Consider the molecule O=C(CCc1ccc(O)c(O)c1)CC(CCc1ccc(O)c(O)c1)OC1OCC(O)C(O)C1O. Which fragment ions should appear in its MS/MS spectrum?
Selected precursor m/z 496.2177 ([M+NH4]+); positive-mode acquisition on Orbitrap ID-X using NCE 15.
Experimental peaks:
mz         Int.       assignment
149.0596   0.07       C9H9O2+
163.0753   0.20       C10H11O2+
165.0546   0.04       C9H9O3+
311.1277   0.03       C19H19O4+
329.1381   1.00       C19H21O5+
347.1486   0.20       C19H23O6+
401.1954   0.02       C23H29O6+
